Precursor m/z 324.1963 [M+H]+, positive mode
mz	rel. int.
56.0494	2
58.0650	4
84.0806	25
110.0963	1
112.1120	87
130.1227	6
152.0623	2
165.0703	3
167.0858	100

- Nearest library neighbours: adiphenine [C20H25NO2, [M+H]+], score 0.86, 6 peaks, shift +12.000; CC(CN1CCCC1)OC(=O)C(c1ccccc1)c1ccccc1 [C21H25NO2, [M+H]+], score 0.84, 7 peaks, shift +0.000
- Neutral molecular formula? C21H25NO2
- What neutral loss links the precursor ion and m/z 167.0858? C8H15NO2
- Give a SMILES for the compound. CCN1CCCC(OC(=O)C(c2ccccc2)c2ccccc2)C1
- Any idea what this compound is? piperidolate
- MS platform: Orbitrap ID-X
- CE: NCE 45%
